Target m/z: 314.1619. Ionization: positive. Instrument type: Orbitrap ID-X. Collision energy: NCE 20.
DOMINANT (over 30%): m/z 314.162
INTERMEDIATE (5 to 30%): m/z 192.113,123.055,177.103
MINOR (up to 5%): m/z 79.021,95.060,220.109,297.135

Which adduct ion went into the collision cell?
[M+H]+
Molecular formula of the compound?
C16H19N5O2
Translate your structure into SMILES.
Cc1cc(C(=O)NCc2cccc(N3CCOCC3)n2)cnn1
